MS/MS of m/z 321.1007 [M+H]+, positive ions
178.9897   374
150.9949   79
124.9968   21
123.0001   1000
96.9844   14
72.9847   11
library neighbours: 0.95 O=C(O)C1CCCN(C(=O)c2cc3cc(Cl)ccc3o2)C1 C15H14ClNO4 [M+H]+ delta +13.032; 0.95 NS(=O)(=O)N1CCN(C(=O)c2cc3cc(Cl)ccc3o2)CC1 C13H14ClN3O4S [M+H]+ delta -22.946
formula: C16H17ClN2O3
precursor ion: C16H18ClN2O3+
fragments: 178.9897 C9H4ClO2+; 150.9949 C8H4ClO+; 123.0001 C7H4Cl+
smiles: CC(=O)NC1CCN(C(=O)c2c(Cl)oc3ccccc23)CC1
instrument: Bruker timsTOF Pro 2
collision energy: 60 eV
ccs: 171.2
